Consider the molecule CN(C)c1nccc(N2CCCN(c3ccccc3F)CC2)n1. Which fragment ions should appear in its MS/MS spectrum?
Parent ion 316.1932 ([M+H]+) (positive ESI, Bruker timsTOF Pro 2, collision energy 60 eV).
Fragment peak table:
strong (>30%): 124.056 [C7H7FN+] 122.072 [C6H8N3+] 95.060 [C5H7N2+]
medium (5-30%): 165.114 [C8H13N4+] 152.097 151.098 [C7H11N4+] 149.083 [C7H9N4+] 138.103 138.072 [C8H9FN+] 122.041 [C7H5FN+] 109.064 [C5H7N3+] 108.056 [C5H6N3+] 107.048 [C5H5N3+] 81.045 [C4H5N2+] 80.038 [C4H4N2+] 77.039 [C6H5+]
weak (<5%): 163.099 [C8H11N4+] 135.048 [C8H6FN+] 97.077 [C5H9N2+]
Collision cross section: 171.2
